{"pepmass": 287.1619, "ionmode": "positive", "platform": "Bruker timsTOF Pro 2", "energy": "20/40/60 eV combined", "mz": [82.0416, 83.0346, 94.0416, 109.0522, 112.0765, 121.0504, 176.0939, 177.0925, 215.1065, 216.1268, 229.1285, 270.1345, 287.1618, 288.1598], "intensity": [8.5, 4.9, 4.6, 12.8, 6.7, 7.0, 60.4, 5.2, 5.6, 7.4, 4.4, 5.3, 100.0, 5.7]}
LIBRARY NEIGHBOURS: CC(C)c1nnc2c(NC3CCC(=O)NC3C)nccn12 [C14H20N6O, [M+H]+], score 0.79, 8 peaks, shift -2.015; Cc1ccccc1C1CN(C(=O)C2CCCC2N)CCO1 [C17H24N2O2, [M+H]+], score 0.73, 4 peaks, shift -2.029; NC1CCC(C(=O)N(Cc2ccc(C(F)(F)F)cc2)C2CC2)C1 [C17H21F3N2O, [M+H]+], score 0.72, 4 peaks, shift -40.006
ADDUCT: [M+H]+
NEUTRAL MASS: 286.1542
CANDIDATE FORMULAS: C14H18N6O (+1.4 ppm), C13H22N2O5 (+6.1 ppm), C8H20F2N6O3 (-6.5 ppm); 19 CHNOPSFCl formulas within 10 ppm
FORMULA: C14H18N6O
SMILES: CC1NC(=O)CCC1Nc1nccn2c(C3CC3)nnc12
